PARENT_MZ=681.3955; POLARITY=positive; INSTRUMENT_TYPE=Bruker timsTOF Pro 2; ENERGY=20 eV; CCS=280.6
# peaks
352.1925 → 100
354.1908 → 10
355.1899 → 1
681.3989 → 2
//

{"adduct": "[2M+Na]+", "neutral_mass": "329.2025", "formula": "C17H31NO3S", "precursor_ion": "C34H62N2NaO6S2+"}
